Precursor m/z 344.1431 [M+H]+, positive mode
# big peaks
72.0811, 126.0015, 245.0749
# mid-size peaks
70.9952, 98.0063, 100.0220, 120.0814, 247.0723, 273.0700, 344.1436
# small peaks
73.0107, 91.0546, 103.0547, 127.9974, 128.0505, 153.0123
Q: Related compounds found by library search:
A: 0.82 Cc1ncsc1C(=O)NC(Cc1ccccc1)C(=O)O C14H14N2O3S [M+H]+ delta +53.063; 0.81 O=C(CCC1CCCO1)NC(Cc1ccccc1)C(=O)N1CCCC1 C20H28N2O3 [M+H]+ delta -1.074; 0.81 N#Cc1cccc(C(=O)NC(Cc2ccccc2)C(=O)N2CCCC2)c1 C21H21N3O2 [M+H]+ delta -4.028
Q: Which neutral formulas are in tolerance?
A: C18H21N3O2S (+1.1 ppm), C13H16F3N7O (-3.0 ppm), C11H18FN9OS (+5.6 ppm), C14H17N9S (+8.9 ppm), C15H22ClF4NO (+9.4 ppm); 58 CHNOPSFCl formulas within 10 ppm
Q: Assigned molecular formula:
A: C18H21N3O2S
Q: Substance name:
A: 4-methyl-N-[1-oxo-3-phenyl-1-(pyrrolidin-1-yl)propan-2-yl]-1,3-thiazole-5-carboxamide
Q: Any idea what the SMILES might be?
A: Cc1ncsc1C(=O)NC(Cc1ccccc1)C(=O)N1CCCC1
Q: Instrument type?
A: Bruker timsTOF Pro 2
Q: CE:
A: 20/40/60 eV combined
Q: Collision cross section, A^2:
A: 185.6
